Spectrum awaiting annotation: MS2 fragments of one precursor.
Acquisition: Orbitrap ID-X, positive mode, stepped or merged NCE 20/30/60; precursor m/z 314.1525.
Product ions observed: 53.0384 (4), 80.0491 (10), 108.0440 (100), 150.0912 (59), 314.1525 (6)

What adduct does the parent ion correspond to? [M+H]+. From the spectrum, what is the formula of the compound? C14H23N3O3S. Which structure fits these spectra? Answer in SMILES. CCCOc1ccc(CN2CCC(NS(C)(=O)=O)C2)cn1. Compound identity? N-{1-[(6-PROPOXYPYRIDIN-3-YL)METHYL]PYRROLIDIN-3-YL}METHANESULFONAMIDE.
